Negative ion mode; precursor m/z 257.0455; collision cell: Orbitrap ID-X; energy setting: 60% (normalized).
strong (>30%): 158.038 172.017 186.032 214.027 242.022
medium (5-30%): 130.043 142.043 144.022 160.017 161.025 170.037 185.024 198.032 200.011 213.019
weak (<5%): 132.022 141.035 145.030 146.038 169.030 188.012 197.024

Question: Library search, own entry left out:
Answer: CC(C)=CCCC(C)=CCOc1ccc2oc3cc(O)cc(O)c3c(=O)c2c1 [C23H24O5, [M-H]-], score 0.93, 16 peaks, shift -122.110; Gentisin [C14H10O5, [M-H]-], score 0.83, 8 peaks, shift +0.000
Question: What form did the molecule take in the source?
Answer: [M-H]-
Question: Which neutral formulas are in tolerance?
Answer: C14H10O5 (-0.2 ppm), C8H3FN10 (+0.6 ppm), C6H12ClFN4O4 (-1.3 ppm), C9H13F3O3S (-3.8 ppm), C7H7F5N4O (-4.7 ppm); 18 CHNOPSFCl formulas within 5 ppm
Question: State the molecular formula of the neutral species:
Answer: C14H10O5
Question: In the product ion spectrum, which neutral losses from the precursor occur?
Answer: CH3 (a methyl radical) to 242.022
Question: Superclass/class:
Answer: 1-benzopyrans
Question: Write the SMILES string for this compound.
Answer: COc1cc(O)cc2oc3cc(O)ccc3c(=O)c12
